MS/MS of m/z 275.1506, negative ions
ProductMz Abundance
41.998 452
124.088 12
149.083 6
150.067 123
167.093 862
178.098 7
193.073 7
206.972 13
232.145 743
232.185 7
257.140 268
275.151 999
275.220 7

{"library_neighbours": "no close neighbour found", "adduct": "[M-H]-", "candidate_formulas": "C14H28OS2 (-1.0 ppm), C13H24O6 (+2.1 ppm), C14H20N4O2 (-2.7 ppm); 5 CHNOPSFCl formulas within 5 ppm", "formula": "C14H20N4O2", "fragments": "257.140 C14H17N4O-; 232.145 C13H18N3O-; 167.093 C7H11N4O-; 150.067 C7H8N3O-; 41.998 CNO-", "neutral_losses": "H2O (water) to 257.140; CHNO (isocyanic acid) to 232.145", "smiles": "CC#CCCCC(=O)Nc1c(C(N)=O)n[nH]c1C(C)C", "instrument": "Orbitrap ID-X", "collision_energy": "NCE 20"}
